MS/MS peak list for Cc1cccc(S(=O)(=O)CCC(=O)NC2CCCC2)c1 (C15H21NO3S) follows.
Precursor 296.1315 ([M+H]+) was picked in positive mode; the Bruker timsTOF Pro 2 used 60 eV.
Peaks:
High (>30%)	77.0391, 91.0547, 111.0268, 139.0220
Mid (5-30%)	95.0492
Low (<5%)	67.0550, 70.9951, 72.0448, 85.0104
